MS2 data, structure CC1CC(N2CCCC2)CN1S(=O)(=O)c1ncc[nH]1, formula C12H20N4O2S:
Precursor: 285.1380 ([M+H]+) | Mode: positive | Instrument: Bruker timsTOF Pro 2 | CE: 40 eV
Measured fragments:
68.0491 0.03 C4H6N+
69.0444 0.04 C3H5N2+
70.0648 0.03 C4H8N+
72.0804 0.05 C4H10N+
82.0649 0.05 C5H8N+
83.0721 0.05 C5H9N+
84.0806 0.06 C5H10N+
94.0654 0.05 C6H8N+
96.0811 0.03 C6H10N+
98.0967 0.05 C6H12N+
108.0556 0.03
111.0920 1.00 C6H11N2+
113.1076 0.19 C6H13N2+
138.1279 0.05 C9H16N+
155.1547 0.06 C9H19N2+
162.1030 0.07
Ion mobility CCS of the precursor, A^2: 157.5
